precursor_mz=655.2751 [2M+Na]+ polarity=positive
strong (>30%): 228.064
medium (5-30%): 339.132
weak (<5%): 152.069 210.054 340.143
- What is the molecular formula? C17H20N2O4
- Name: 2-{1-[(2S)-1-acetyl-2,3-dihydro-1H-indol-2-yl]-N-(cyclopropylmethyl)formamido}acetic acid
- Structure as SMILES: CC(=O)N1c2ccccc2CC1C(=O)N(CC(=O)O)CC1CC1
- Instrument: Bruker timsTOF Pro 2
- Collision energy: 60 eV
- Collision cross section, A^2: 249.7
